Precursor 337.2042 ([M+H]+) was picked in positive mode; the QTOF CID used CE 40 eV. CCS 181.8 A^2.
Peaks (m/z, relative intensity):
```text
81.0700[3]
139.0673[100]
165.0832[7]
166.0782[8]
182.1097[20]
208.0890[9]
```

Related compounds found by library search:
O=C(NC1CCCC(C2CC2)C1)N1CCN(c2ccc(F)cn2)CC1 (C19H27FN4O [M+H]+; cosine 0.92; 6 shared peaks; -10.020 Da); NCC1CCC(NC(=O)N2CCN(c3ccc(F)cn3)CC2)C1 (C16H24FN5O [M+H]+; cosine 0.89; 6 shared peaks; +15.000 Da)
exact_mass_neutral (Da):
336.1962
Possible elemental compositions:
C17H25FN4O2 (+2.3 ppm), C17H28N4OS (-4.3 ppm), C17H34ClO2P (-4.7 ppm), C14H26F6N2 (-9.2 ppm); 27 CHNOPSFCl formulas within 10 ppm
Formula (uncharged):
C17H25FN4O2
Translate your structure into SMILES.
N(C(=O)N1CCN(c2ncccc2F)CC1)C1CCCCC1OC
